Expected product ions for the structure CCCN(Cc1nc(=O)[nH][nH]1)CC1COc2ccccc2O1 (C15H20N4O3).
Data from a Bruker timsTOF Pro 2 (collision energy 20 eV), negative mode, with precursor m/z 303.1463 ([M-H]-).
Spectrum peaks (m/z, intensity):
# big peaks (>30%)
109.0295 [C6H5O2-]; 303.1463 [C15H19N4O3-]
# mid-size peaks (5-30%)
97.0285; 155.0946 [C6H11N4O-]; 193.1099 [C9H13N4O-]; 195.1256 [C9H15N4O-]
# small peaks (<5%)
108.0223 [C4H2N3O-]
Collision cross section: 188.9
